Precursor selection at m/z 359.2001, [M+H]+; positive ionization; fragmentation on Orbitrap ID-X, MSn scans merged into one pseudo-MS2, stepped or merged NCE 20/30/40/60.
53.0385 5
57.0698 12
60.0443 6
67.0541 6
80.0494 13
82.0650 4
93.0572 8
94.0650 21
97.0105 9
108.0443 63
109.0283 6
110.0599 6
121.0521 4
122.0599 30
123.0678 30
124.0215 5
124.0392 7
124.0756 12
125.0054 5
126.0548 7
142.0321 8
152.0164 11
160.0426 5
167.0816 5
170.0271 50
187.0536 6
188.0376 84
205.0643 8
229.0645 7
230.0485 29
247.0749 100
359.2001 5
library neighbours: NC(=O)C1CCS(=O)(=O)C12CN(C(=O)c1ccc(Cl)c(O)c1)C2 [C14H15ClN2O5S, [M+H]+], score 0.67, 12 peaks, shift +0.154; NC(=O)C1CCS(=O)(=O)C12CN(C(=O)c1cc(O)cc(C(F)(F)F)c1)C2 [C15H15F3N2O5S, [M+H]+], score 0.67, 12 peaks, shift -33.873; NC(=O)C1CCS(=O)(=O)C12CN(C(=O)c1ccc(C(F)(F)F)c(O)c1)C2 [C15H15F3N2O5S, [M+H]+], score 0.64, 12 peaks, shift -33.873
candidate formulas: C17H30N2O4S (+0.5 ppm), C18H23FN6O (+3.0 ppm), C18H26N6S (-3.2 ppm), C18H31FN2S2 (+4.3 ppm), C13H29F2N4O3P (-4.8 ppm); 27 CHNOPSFCl formulas within 5 ppm
formula: C17H30N2O4S
diagnostic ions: 57.0698 = butyl cation
rdbe: 4
smiles: CC(=O)N1CC2(C1)C(C(=O)NC(C)(C)CC(C)(C)C)CCS2(=O)=O
